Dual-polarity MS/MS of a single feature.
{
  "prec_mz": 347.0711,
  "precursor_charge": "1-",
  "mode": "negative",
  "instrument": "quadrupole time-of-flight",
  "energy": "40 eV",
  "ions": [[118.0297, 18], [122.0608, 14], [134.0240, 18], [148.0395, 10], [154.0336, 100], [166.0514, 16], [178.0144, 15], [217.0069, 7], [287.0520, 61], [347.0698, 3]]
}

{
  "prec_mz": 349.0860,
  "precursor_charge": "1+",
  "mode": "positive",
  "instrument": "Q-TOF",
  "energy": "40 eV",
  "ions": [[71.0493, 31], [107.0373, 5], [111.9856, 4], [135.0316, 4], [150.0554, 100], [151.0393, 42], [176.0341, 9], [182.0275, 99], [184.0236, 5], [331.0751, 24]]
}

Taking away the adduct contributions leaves 348.0784 from 347.0711 as [M-H]-; 348.0787 from 349.0860 as [M+H]+.
1. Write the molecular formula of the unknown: C16H16N2O5S
2. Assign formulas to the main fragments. from the [M-H]- precursor, 287.0520 C14H11N2O3S-, 166.0514 C8H8NO3-, 154.0336 C7H8NOS-, 134.0240 C7H4NO2-, 118.0297 C7H4NO-
3. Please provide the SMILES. O=C(Nc1ccc(C(=O)O)c(OC)c1)c1csc(C2CCCO2)n1
